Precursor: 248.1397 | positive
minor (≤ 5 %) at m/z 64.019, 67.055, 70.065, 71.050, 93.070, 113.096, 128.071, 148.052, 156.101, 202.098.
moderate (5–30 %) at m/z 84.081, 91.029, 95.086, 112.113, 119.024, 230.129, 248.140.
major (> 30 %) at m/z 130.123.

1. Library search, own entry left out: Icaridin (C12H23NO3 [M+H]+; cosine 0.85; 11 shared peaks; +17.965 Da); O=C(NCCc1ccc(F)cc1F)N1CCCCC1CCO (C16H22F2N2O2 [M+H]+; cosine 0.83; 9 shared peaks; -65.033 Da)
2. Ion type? [M+H]+
3. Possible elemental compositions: C13H17N3O2 (+1.4 ppm), C10H18FN3O3 (-3.2 ppm), C12H22ClNO2 (-6.0 ppm); 6 CHNOPSFCl formulas within 10 ppm
4. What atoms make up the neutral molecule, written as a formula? C13H17N3O2
5. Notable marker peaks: 84.081 = tetrahydropyridinium (piperidine type)
6. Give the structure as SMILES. N#Cc1c[nH]c(C(=O)N2CCCCC2CCO)c1
7. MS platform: Bruker timsTOF Pro 2
8. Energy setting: stepped 20/40/60 eV
9. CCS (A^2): 160.1
